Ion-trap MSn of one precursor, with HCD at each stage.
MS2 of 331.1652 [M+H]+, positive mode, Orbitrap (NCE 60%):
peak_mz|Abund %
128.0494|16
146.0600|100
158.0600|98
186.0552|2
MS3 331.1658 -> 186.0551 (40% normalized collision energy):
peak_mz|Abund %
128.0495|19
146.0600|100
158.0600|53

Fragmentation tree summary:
C18H23N2O4+ -(C7H15NO2)-> C11H8NO2+
{"formula": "C18H22N2O4", "smiles": "C(CC)(CC)(NC(=O)Cn1ccc2ccccc2c1=O)C(=O)OC"}
